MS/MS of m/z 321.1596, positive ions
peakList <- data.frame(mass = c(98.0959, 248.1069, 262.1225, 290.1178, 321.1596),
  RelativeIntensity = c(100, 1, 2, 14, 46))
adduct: [M+H]+
formula: C20H20N2O2
smiles: O=C(CN1CCCCC1)Nc1cccc2c1C(=O)c1ccccc1-2
instrument: Orbitrap ID-X
collision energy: NCE 20
